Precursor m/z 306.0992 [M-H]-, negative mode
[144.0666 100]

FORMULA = C15H17NO6
FRAGMENTS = 144.0666 C6H10NO3-
RDBE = 8
SMILES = O=C(O)CC1COCCN1C(=O)Cc1ccc2c(c1)OCO2
INSTRUMENT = Bruker timsTOF Pro 2
COLLISION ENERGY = 20 eV
CCS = 173.3
